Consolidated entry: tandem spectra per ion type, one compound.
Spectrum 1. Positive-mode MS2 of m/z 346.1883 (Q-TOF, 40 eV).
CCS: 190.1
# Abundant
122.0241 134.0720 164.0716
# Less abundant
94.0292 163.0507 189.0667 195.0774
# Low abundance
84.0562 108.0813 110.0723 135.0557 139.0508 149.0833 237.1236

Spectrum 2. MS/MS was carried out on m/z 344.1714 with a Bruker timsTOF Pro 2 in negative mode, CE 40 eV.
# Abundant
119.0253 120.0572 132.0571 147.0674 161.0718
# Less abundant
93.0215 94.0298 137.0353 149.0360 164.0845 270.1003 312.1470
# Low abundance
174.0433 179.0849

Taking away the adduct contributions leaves 345.1810 from 346.1883 as [M+H]+, 345.1787 from 344.1714 as [M-H]-.
- Determine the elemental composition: C17H23N5O3
- Fragment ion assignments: from the [M+H]+ precursor, 195.0774 C9H11N2O3+, 164.0716 C9H10NO2+, 134.0720 C7H8N3+, 122.0241 C6H4NO2+, 94.0292 C5H4NO+
- Propose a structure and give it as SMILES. COC1CC(c2nc(C)n[nH]2)N(C(=O)c2ccnc(OC(C)C)c2)C1
- Exam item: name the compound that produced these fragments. 4-[(2S,4R)-4-methoxy-2-(3-methyl-1H-1,2,4-triazol-5-yl)pyrrolidine-1-carbonyl]-2-(propan-2-yloxy)pyridine
